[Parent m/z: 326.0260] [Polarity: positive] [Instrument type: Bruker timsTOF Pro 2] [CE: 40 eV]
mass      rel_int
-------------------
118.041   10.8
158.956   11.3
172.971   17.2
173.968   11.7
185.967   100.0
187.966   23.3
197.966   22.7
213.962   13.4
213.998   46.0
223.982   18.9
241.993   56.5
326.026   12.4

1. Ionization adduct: [M+H]+
2. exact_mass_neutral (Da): 325.0174
3. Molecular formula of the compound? C11H12BrN5O2
4. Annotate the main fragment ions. 241.993 C8H9BrN3O+, 213.998 C7H9BrN3+, 185.967 C5H5BrN3+
5. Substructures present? morpholine; pyrimidine; aryl bromide
6. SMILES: Cc1nc(C2CN(c3ncncc3Br)CCO2)no1
